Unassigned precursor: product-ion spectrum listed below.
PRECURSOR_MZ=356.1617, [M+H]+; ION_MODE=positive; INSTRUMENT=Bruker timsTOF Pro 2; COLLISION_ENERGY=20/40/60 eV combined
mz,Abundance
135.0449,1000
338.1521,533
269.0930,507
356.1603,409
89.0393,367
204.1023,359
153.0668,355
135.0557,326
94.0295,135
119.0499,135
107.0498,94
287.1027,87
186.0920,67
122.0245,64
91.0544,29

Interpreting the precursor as [M+H]+ gives M = 356.1617 - 1.0073, i.e. 355.1544 Da.
We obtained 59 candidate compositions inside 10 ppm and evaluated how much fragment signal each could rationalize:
C12H21N9O2S +1.5 ppm, 98%
C19H21N3O4 +3.4 ppm, 100%
C14H22ClN7O2 +5.8 ppm, 100%
C13H22N7O3P +6.3 ppm, 100%
Coverage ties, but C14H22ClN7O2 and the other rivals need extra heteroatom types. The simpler C19H21N3O4 is right (+3.4 ppm; RDBE 11).
So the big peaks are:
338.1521 C19H20N3O3+, loss of water (H2O)
269.0930 C15H13N2O3+, loss of C4H9NO
204.1023 C12H14NO2+, loss of C7H8N2O2
135.0449 C8H7O2+, loss of C11H15N3O2
89.0393 C7H5+, loss of C12H17N3O4
Candidate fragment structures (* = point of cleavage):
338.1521 *Cc1cccc(C(=O)N2CCC(Oc3ccnc(C(=O)NC)c3)C2)c1
204.1023 *C1CCN(C(=O)c2cccc(CO)c2)C1
135.0449 *C(=O)c1cccc(CO)c1
89.0393 *Cc1cccc(*)c1
It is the C19H21N3O4 compound drawn as CNC(=O)c1cc(OC2CCN(C(=O)c3cccc(CO)c3)C2)ccn1.
